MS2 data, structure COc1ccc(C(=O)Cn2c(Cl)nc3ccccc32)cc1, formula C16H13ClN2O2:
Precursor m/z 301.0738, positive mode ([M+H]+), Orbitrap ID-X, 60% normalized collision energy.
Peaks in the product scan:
# SMALL PEAKS (up to 5%)
78.0461	105.0443	131.0600	222.0789
# MID-SIZE PEAKS (5 to 30%)
91.0538	95.0487
# BIG PEAKS (over 30%)
121.0644
